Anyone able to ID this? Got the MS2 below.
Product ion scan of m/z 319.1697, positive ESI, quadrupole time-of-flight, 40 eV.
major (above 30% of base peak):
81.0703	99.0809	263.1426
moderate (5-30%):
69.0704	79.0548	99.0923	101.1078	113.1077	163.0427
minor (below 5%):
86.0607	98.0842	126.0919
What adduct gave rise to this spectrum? [M+H]+. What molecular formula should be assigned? C14H26N2O4S. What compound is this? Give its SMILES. S(=O)(=O)(CC1CCOCC1)N1CCCN(C(=O)CC)CC1. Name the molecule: 1-{4-[(oxan-4-yl)methanesulfonyl]-1,4-diazepan-1-yl}propan-1-one.
